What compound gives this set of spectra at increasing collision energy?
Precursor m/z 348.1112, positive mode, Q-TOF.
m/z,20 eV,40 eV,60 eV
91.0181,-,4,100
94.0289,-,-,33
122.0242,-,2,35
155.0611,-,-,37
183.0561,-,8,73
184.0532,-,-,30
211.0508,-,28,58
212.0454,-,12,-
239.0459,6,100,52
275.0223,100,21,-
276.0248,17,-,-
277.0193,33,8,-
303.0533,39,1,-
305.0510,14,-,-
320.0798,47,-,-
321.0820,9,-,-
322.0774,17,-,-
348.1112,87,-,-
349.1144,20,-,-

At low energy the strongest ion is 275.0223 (C13H8ClN2O3+), but at high energy 91.0181 (C6H3O+) outgrows it.
1. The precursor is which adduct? [M+H]+
2. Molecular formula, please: C17H18ClN3O3
3. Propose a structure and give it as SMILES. CCOc1cc(C(=O)Nc2cc(C(=O)N(C)C)ccc2Cl)ccn1
4. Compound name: N-[2-chloro-5-(dimethylcarbamoyl)phenyl]-2-ethoxypyridine-4-carboxamide
